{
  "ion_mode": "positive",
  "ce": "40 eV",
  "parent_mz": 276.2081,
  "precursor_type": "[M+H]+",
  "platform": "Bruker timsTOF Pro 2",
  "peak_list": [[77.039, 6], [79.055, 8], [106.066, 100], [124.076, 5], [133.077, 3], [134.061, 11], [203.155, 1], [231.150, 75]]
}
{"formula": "C16H25N3O", "smiles": "Cc1ccc(C(=O)N2CCCCC2CN(C)C)nc1C"}
